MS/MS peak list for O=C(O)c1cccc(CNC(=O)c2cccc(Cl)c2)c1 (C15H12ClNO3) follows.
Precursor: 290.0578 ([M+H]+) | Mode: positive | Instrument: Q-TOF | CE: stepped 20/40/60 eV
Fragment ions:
77.0383 30 C6H5+
79.0540 9 C6H7+
89.0382 6 C7H5+
107.0493 13 C7H7O+
110.9996 16 C6H4Cl+
135.0442 100 C8H7O2+
138.9945 32 C7H4ClO+
272.0478 77 C15H11ClNO2+
